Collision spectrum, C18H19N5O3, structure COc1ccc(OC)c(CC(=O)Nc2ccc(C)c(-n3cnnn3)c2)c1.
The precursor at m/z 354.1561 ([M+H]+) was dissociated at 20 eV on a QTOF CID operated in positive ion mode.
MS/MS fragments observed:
<mz>121.065 123.081 148.087 151.076</mz>
<intensity>8 3 25 100</intensity>
<ann>"C8H9O+" "C8H11O+" "" "C9H11O2+"</ann>
CCS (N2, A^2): 262.4
